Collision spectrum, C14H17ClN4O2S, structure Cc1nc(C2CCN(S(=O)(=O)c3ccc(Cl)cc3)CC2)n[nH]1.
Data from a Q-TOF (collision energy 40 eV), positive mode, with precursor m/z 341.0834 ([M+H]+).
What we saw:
82.0653 <16.4> C5H8N+
83.0729 <5.4> C5H9N+
84.0558 <12.0> C3H6N3+
84.0807 <4.2> C5H10N+
97.0638 <9.4>
110.0715 <100.0> C5H8N3+
110.9996 <6.7> C6H4Cl+
121.0633 <4.0>
123.0796 <6.7>
124.0870 <18.0> C6H10N3+
137.0828 <4.3> C6H9N4+
138.0902 <41.5>
138.1033 <5.7> C7H12N3+
147.0266 <26.2>
150.1035 <4.7>
151.0981 <37.0> C7H11N4+
163.0217 <54.8>
165.1139 <25.5> C8H13N4+
210.9884 <19.1>
341.0828 <6.7> C14H18ClN4O2S+
